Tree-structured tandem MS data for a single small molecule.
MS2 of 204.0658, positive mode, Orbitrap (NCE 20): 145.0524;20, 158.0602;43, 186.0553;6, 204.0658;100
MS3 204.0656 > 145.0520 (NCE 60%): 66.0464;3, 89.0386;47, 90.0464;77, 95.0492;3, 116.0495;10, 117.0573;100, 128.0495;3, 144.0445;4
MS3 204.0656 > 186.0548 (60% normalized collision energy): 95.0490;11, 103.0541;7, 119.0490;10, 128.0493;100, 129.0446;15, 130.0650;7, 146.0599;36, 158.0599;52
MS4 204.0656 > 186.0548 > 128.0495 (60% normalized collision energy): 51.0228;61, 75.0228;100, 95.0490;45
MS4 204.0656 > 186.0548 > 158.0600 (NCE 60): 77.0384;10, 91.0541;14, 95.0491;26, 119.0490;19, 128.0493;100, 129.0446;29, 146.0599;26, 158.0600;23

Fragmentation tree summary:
C11H10NO3+ -(C2H3O2)-> C9H7NO+
C11H10NO3+ -(H2O)-> C11H8NO2+ -(C2H2O2)-> C9H6N+
C11H10NO3+ -(H2O)-> C11H8NO2+ -(CO)-> C10H8NO+
Q: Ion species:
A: [M+H]+
Q: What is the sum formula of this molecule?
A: C11H9NO3
Q: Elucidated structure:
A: O=C(O)COc1cccc2cccnc12
